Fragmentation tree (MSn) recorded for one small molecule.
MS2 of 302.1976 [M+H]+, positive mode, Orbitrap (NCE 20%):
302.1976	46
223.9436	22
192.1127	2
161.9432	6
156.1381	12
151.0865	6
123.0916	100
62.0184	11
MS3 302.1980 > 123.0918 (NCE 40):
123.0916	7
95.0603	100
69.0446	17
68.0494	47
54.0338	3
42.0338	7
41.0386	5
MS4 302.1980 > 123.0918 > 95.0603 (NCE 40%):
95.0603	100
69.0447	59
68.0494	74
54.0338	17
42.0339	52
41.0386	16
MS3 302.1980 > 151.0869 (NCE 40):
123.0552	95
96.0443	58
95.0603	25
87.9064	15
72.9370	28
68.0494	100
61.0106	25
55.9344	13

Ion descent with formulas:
C16H24N5O+ -(C9H13N3O)-> C7H11N2+ -(C2H4)-> C5H7N2+
C16H24N5O+ -(C8H13N3)-> C8H11N2O+
Formula: C16H23N5O
Smiles: CCOc1ncnc2c1CN(CCc1cnn(CC)c1)CC2
